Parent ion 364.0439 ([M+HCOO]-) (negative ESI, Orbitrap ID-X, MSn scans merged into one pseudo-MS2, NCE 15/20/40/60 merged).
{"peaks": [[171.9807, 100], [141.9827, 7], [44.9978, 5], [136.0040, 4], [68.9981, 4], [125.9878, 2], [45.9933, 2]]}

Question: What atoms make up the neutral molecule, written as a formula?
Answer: C12H14ClNO7
Question: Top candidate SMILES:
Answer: C1(O)C(Oc2ccc([N+](=O)[O-])cc2Cl)OC(C)C(O)C1O
